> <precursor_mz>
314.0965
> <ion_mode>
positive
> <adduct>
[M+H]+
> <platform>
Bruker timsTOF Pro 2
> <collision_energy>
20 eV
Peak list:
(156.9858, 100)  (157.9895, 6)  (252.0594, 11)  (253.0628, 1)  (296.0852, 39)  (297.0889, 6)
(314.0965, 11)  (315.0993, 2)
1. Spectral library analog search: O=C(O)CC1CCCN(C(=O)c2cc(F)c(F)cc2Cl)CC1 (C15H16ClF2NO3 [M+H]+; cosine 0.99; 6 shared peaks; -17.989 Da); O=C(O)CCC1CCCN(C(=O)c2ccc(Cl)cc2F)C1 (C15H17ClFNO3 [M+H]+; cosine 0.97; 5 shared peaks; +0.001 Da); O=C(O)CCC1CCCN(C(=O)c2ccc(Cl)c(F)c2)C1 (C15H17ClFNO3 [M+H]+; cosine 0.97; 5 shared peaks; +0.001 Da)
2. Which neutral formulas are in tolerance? C10H21Cl2N5S (-0.8 ppm), C15H17ClFNO3 (+3.6 ppm), C11H16ClN7S (+5.1 ppm), C10H15ClF3N5O (-8.0 ppm), C10H20ClN3O4S (+9.3 ppm); 52 CHNOPSFCl formulas within 10 ppm
3. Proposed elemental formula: C15H17ClFNO3
4. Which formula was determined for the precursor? C15H18ClFNO3+
5. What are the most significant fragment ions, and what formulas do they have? 296.0852 C15H16ClFNO2+, 252.0594 C13H12ClFNO+, 156.9858 C7H3ClFO+
6. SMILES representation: c1(Cl)ccc(F)c(C(=O)N2CCCC(CCC(=O)O)C2)c1
